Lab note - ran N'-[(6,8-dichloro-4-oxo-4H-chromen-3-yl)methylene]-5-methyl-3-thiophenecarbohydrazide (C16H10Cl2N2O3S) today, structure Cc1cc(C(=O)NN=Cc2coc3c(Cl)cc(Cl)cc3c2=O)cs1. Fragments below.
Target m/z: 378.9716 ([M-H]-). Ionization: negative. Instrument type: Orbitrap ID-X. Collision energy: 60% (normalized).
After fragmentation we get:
- +++, above 30% of base peak: 97.0108 [C5H5S-], 191.0269, 226.9768 [C9H5Cl2N2O-]
- ++, 5-30%: 41.9979 [CNO-], 67.0294, 122.0061 [C6H4NS-], 185.9504, 254.9721 [C10H5Cl2N2O2-]
